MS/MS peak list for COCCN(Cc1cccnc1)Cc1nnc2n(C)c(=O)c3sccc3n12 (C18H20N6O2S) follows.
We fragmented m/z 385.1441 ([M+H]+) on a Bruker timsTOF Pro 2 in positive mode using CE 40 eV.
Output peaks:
219.034 21
179.118 100
150.001 8
92.050 82
